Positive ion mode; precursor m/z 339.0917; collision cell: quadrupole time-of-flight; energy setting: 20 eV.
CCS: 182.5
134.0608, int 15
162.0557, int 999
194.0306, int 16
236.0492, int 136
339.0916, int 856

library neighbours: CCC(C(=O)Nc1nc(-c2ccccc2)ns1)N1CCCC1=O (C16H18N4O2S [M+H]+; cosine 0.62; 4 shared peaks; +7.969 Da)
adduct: [M+H]+
candidate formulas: C17H14N4O2S (+2.0 ppm), C13H19FO7S (+2.6 ppm), C21H16ClFO (-8.7 ppm); 105 CHNOPSFCl formulas within 10 ppm
formula: C17H14N4O2S
fragments: 162.0557 C9H8NO2+
smiles: CC(=O)Nc1cccc(C(=O)Nc2nc(-c3ccccc3)ns2)c1
